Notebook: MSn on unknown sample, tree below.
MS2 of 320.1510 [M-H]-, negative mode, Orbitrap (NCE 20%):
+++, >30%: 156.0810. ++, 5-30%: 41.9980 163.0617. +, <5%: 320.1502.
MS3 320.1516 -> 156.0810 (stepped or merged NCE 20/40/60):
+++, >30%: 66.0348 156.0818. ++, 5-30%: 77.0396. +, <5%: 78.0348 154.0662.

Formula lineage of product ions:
C18H18N5O- -(C7H8N4O)-> C11H10N-
Formula: C18H19N5O
Smiles: O=C(NCCNc1ncccn1)C(c1ccccc1)n1cccc1
